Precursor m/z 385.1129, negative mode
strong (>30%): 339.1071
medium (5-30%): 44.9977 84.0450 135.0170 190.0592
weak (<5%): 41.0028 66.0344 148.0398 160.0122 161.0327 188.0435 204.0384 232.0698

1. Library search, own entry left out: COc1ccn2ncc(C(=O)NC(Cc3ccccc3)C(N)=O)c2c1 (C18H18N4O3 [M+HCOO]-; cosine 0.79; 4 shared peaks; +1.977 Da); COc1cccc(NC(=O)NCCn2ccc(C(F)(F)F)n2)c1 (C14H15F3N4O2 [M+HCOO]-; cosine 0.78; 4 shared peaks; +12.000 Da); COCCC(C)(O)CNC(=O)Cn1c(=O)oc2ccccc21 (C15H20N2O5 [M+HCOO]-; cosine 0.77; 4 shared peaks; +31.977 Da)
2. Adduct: [M+HCOO]-
3. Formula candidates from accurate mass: C15H15F3N4O2 (0.0 ppm), C13H12N10O2 (+0.7 ppm), C13H20N6OS2 (+2.0 ppm), C11H17N8O3P (-4.2 ppm), C12H17ClN8O2 (-4.7 ppm); 40 CHNOPSFCl formulas within 5 ppm
4. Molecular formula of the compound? C15H15F3N4O2
5. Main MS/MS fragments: 339.1071 C15H14F3N4O2-, 190.0592 C7H7F3N3-, 135.0170 C4H2F3N2-
6. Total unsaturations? 9
7. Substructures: amide; pyridine; pyrazole; trifluoromethyl
8. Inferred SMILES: O=C(CCc1ccc(=O)[nH]c1)N1CCn2nc(C(F)(F)F)cc2C1
9. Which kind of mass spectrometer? Orbitrap ID-X
10. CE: stepped or merged NCE 15/20/60
